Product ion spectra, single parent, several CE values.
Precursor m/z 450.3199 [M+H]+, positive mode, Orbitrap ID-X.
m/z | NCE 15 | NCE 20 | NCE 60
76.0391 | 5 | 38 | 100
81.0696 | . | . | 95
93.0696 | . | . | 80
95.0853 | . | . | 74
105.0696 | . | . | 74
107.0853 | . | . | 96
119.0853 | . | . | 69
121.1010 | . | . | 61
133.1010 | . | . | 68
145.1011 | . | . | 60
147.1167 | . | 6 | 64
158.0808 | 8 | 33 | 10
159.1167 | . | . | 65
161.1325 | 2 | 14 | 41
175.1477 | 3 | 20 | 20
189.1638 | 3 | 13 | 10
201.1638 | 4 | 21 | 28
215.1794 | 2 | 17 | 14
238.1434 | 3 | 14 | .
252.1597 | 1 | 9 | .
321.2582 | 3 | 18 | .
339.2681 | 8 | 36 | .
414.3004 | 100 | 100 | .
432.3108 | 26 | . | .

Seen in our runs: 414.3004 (C26H40NO3+) tops the low-energy scan, 76.0391 (C2H6NO2+) tops the high-energy scan.
Q: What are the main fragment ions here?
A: 432.3108 C26H42NO4+, 414.3004 C26H40NO3+, 339.2681 C24H35O+, 321.2582 C24H33+, 238.1434 C13H20NO3+, 215.1794 C16H23+, 201.1638 C15H21+, 189.1638 C14H21+
Q: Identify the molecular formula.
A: C26H43NO5
Q: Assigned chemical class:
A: Bile acids, alcohols and derivatives
Q: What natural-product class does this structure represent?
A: Terpenoids; Steroids
Q: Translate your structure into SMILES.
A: CC(CCC(=O)NCC(=O)O)C1CCC2C3C(O)CC4CC(O)CCC4(C)C3CCC12C
Q: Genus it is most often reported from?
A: Homo
